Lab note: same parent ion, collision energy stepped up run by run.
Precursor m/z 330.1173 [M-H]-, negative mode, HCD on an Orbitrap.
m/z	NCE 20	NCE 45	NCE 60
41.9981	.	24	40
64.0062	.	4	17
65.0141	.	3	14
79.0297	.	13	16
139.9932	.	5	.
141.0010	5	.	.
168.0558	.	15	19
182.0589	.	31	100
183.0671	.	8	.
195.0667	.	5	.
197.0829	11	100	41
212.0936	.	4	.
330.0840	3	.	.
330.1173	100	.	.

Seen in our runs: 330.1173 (C16H14F2N5O-) tops the low-energy scan, 182.0589 (C10H6N4-) tops the high-energy scan.
1. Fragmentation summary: 197.0829 C11H9N4-, 182.0589 C10H6N4-, 41.9981 CNO-
2. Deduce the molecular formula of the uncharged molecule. C16H15F2N5O
3. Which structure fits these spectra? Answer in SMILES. Cn1nc(-c2ccccc2)c2c(NC(=O)C3CC3C(F)F)[nH]nc21
